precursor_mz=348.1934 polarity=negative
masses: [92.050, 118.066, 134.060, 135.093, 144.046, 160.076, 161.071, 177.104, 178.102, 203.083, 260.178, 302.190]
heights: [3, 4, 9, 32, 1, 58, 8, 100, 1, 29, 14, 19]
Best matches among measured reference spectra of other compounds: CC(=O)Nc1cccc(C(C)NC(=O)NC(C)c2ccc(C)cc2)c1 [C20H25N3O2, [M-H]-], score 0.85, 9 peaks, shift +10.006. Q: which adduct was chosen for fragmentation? [M+HCOO]-. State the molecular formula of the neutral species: C17H25N3O2. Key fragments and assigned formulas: 302.190 C17H24N3O2-; 203.083 C11H11N2O2-; 177.104 C10H13N2O-; 160.076 C10H10NO-; 135.093 C8H11N2-. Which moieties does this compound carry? amide; urea; benzene ring. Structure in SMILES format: CC(=O)Nc1cccc(C(C)NC(=O)NC2CCCCC2)c1. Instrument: Bruker timsTOF Pro 2. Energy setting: 40 eV. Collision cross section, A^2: 188.8.
